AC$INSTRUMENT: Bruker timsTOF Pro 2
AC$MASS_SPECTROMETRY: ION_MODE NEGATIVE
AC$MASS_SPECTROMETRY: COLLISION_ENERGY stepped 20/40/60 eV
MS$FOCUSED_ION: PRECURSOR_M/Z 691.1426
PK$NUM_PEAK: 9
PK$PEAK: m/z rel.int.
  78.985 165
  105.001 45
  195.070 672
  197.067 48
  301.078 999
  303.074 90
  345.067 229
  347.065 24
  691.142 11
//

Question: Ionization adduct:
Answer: [2M-H]-
Question: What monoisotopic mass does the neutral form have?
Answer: 346.0754
Question: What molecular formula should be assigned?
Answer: C14H19ClN2O4S
Question: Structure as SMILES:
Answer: O=C(O)CS(=O)(=O)CCN1CCN(c2ccc(Cl)cc2)CC1
